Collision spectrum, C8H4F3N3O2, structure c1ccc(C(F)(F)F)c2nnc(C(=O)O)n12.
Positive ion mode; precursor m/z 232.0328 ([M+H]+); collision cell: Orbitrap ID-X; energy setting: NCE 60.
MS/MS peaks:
<pre>
64.018 ... 51
76.018 ... 126
93.044 ... 59
94.028 ... 76
96.024 ... 156
103.029 ... 198
104.013 ... 103
114.035 ... 160
121.039 ... 400
123.035 ... 335
126.015 ... 95
132.025 ... 51
141.026 ... 94
146.021 ... 561
146.035 ... 399
148.030 ... 999
168.037 ... 601
</pre>
